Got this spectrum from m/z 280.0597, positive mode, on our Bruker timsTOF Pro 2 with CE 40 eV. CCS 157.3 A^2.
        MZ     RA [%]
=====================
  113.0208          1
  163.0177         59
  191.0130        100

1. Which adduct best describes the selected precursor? [M+H]+
2. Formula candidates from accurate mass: C7H15ClFNO7 (+1.1 ppm), C11H9F4NO3 (+2.0 ppm), C10H18NO2PS2 (+2.7 ppm), C9H11F6NS (+2.8 ppm), C12H5N7O2 (+7.0 ppm); 40 CHNOPSFCl formulas within 10 ppm
3. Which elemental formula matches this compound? C11H9F4NO3
4. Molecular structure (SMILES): CC(NC(=O)c1cc(F)cc(C(F)(F)F)c1)C(=O)O
